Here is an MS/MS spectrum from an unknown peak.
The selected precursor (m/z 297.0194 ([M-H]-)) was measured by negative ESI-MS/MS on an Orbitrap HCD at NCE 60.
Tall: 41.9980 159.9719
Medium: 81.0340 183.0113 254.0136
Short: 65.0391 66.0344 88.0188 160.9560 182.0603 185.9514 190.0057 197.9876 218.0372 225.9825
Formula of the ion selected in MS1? C13H11Cl2N2O2-. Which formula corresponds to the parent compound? C13H12Cl2N2O2. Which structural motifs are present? imide; urea; benzene ring; aryl chloride. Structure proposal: c1c(Cl)cc(Cl)cc1N1C(=O)NC(C)(C2CC2)C1=O.
